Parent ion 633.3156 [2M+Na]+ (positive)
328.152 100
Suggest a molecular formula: C17H23NO4
Determine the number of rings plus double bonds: 7
Which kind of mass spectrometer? Bruker timsTOF Pro 2
Which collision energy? 40 eV
CCS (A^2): 265.1
